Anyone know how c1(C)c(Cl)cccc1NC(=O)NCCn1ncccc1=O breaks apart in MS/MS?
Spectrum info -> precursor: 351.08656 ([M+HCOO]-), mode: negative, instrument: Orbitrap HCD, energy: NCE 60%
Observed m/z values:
strong (>30%): 140.02637 95.02433 44.99762
medium (5-30%): 41.99797
weak (<5%): 165.02142
